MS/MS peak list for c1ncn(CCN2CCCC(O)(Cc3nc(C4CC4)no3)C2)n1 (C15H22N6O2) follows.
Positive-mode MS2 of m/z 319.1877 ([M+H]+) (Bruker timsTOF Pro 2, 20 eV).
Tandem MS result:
mass	Rel. Int.	label
126.0921	46	C7H12NO+
191.1301	40	C10H15N4+
195.1247	23	C9H15N4O+
232.1450	68	C13H18N3O+
250.1557	999	C13H20N3O2+
301.1778	94	C15H21N6O+
319.1885	591	C15H23N6O2+
